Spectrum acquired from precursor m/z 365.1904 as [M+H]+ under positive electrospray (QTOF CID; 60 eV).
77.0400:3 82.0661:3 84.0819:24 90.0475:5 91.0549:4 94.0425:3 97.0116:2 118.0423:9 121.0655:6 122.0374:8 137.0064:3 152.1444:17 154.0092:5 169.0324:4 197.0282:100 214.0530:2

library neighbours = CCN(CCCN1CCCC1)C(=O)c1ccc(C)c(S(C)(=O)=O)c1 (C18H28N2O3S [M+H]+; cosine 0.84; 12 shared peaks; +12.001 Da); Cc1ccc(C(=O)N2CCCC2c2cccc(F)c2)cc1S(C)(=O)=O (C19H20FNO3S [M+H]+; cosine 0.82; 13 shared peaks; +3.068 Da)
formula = C19H28N2O3S
fragments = 197.0282 C9H9O3S+, 152.1444 C10H18N+, 84.0819 C5H10N+
rdbe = 7
smiles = Cc1ccc(C(=O)NC2CCN(C3CCCC3)CC2)cc1S(C)(=O)=O
name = N-(1-cyclopentylpiperidin-4-yl)-3-methanesulfonyl-4-methylbenzamide
